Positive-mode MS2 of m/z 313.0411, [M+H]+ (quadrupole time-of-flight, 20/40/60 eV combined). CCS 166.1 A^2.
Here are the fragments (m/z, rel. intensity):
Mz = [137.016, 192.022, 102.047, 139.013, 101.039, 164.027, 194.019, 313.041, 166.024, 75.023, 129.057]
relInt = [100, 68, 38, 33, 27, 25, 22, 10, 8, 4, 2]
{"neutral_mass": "312.0335", "precursor_ion": "C13H14ClN2O3S+", "fragments": "192.022 C10H7ClNO+; 164.027 C9H7ClN+; 75.023 C6H3+", "formula": "C13H13ClN2O3S", "rdbe": "8", "groups": "sulfonamide; benzene ring; aryl chloride", "name": "2-{[2-(3-chlorophenyl)-1,3-oxazol-4-yl]methyl}-1lambda6,2-thiazolidine-1,1-dione", "smiles": "O=S1(=O)CCCN1Cc1coc(-c2cccc(Cl)c2)n1"}
